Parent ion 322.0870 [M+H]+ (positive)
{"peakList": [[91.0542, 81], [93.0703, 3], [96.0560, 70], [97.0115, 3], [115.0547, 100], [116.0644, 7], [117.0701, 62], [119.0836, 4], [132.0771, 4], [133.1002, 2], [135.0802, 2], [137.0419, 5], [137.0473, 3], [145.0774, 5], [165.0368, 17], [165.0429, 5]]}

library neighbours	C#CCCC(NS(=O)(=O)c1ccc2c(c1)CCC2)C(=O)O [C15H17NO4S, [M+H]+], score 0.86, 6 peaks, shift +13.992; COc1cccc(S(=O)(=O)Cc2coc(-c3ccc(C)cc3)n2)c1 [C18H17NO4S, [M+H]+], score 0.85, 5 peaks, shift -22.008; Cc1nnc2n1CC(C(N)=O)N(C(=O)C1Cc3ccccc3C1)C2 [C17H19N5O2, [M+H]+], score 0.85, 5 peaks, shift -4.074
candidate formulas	C17H14F3NS (-0.6 ppm), C14H15N3O4S (+4.3 ppm), C17H12ClN5 (+5.0 ppm); 74 CHNOPSFCl formulas within 10 ppm
formula	C14H15N3O4S
precursor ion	C14H16N3O4S+
fragments	165.0368 C9H9OS+; 137.0419 C8H9S+; 117.0701 C9H9+; 115.0547 C9H7+; 97.0115 C5H5S+; 96.0560 C4H6N3+; 91.0542 C7H7+
diagnostic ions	91.0542 = benzyl/tropylium
groups	carboxylic acid, sulfonamide, benzene ring, pyrazole
smiles	Cn1ncc(NS(=O)(=O)c2ccc3c(c2)CCC3)c1C(=O)O
name	4-(2,3-dihydro-1H-indene-5-sulfonamido)-1-methyl-1H-pyrazole-5-carboxylic acid
instrument	Bruker timsTOF Pro 2
collision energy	60 eV
